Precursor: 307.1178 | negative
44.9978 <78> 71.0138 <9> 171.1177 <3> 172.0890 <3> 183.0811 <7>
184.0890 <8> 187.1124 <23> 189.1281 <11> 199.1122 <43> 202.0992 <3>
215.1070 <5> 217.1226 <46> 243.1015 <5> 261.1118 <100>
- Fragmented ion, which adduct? [M+HCOO]-
- Calculate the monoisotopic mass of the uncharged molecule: 262.1205
- Top-ranked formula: C15H18O4
- Which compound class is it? Lipids and lipid-like molecules > Prenol lipids > Terpene lactones
- Biosynthetic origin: Terpenoids / Sesquiterpenoids
- Name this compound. 8-hydroxy-5,8a-dimethyl-3-methylidene-3a,4,4a,8,9,9a-hexahydrobenzo[f][1]benzofuran-2,7-dione
- Annotation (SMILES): CC1=CC(=O)C(O)C2(C)CC3OC(=O)C(=C)C3CC12
- Organism(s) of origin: Helianthus grosseserratus
- Instrument: Orbitrap ID-X, MSn scans merged into one pseudo-MS2
- Energy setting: merged NCE 15/20/40/60
